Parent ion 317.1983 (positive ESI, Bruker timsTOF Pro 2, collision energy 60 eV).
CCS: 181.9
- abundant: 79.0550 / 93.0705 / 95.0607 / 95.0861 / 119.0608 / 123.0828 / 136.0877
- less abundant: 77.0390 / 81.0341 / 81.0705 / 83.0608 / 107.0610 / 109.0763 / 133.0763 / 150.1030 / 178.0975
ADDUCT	[M+H]+
FORMULA	C17H24N4O2
SMILES	Cn1nccc1C1NC(=O)CCC1NC(=O)C=C1CCCCC1
NAME	2-cyclohexylidene-N-[(2R,3R)-2-(1-methyl-1H-pyrazol-5-yl)-6-oxopiperidin-3-yl]acetamide
